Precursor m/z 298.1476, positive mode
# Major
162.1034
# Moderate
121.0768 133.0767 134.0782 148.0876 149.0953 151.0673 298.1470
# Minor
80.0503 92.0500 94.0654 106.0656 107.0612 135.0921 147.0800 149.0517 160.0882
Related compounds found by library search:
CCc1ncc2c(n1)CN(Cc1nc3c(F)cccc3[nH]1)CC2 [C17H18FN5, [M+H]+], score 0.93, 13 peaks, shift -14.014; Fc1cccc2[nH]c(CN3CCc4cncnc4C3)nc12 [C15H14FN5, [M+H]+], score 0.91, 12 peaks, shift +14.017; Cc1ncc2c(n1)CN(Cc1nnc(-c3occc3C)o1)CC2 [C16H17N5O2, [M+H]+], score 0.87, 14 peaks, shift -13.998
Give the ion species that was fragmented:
[M+H]+
Which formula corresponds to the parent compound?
C16H16FN5
Structure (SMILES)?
Cc1ncc2c(n1)CN(Cc1nc3c(F)cccc3[nH]1)CC2
Compound:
4-fluoro-2-({2-methyl-5H,6H,7H,8H-pyrido[3,4-d]pyrimidin-7-yl}methyl)-1H-1,3-benzodiazole
Which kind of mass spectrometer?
Bruker timsTOF Pro 2
Energy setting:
stepped 20/40/60 eV
